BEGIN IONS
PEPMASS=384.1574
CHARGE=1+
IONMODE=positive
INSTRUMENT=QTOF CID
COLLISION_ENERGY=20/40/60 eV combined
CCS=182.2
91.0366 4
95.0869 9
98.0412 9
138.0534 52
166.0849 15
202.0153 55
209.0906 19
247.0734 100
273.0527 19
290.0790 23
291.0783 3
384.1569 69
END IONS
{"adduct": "[M+H]+", "neutral_mass": "383.1490", "formula": "C15H24F3N3O3S", "fragments": "290.0790 C8H15F3N3O3S+; 273.0527 C8H12F3N2O3S+; 209.0906 C8H12F3N2O+; 202.0153 C5H7F3NO2S+; 138.0534 C5H7F3N+", "smiles": "CN(C)S(=O)(=O)C1CN(C(=O)NCC2=CCCCC2)CC1C(F)(F)F"}
